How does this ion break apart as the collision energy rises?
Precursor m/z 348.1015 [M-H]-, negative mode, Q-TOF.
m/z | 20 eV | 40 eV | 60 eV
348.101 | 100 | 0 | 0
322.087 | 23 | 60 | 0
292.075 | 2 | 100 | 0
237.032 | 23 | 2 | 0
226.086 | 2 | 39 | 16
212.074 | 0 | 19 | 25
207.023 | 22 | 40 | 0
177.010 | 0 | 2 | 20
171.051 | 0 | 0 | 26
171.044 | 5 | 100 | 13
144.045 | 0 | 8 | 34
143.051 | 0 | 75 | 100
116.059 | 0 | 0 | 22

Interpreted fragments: 322.087 C16H17ClNO4-, 292.075 C15H15ClNO3-, 237.032 C12H10ClO3-, 177.010 C10H6ClO-, 144.045 C9H6NO-
Which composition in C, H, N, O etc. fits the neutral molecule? C18H20ClNO4
Compound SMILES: C#CC(NC(=O)c1cc(Cl)c2c(c1)OCCCO2)C1CCOCC1
